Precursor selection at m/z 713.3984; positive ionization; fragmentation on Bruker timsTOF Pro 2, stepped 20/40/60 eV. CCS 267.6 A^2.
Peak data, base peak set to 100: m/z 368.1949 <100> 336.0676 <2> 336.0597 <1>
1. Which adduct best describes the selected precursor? [2M+Na]+
2. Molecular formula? C19H27N3O3
